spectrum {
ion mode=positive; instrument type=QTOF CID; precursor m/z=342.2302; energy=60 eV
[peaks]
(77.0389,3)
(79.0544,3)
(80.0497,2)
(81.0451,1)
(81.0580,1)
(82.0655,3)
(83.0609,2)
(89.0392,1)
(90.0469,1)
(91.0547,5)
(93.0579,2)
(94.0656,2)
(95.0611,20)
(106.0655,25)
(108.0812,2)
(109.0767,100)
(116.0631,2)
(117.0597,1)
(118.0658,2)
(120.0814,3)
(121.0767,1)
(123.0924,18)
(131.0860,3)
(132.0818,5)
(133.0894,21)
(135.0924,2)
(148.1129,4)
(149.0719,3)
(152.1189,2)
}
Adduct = [M+H]+
Precursor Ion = C19H28N5O+
Formula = C19H27N5O
Rdbe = 9
Groups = aniline nitrogen, urea, benzene ring, pyrazole
Smiles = CC(C)Nc1cccc(CNC(=O)N2CCCc3c(cnn3C)C2)c1
Name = 1-methyl-N-({3-[(propan-2-yl)amino]phenyl}methyl)-1H,4H,5H,6H,7H,8H-pyrazolo[4,3-c]azepine-5-carboxamide
